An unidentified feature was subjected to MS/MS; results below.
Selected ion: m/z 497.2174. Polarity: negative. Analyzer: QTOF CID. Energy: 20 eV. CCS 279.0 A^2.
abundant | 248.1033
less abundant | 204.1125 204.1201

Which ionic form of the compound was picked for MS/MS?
[2M-H]-
So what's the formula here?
C12H15N3O3
Tentative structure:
CC1NC(=O)CCC1Nc1cccc(C(=O)O)n1
